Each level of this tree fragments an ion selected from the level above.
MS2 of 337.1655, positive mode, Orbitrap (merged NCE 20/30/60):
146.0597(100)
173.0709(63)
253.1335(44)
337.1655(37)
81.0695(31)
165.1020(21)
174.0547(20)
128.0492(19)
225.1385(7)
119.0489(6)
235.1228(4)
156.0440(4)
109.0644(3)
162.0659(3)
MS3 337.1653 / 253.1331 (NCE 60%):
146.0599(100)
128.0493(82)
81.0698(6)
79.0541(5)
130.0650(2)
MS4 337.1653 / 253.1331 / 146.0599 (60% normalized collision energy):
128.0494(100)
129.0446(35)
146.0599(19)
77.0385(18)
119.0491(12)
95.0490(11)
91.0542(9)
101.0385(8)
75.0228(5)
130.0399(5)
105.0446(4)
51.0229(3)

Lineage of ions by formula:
C19H21N4O2+, minus C3H4N2O gives C16H17N2O+, minus C7H9N gives C9H8NO+
Adduct: [M+H]+
Formula: C19H20N4O2
Smiles: Cc1noc(C2(NC(=O)c3ccc4ccccc4n3)CCCCC2)n1
Name: N-[1-(3-methyl-1,2,4-oxadiazol-5-yl)cyclohexyl]quinoline-2-carboxamide
